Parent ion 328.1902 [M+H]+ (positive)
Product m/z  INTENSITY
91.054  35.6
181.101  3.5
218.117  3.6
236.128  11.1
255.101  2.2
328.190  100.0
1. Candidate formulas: C15H26ClN5O (+1.0 ppm), C14H26N5O2P (+1.6 ppm), C20H25NO3 (-1.6 ppm); 15 CHNOPSFCl formulas within 5 ppm
2. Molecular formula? C20H25NO3
3. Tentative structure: OCC1CN(Cc2ccccc2)CC(COCc2ccccc2)O1
4. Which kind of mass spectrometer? Orbitrap ID-X
5. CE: 20% (normalized)
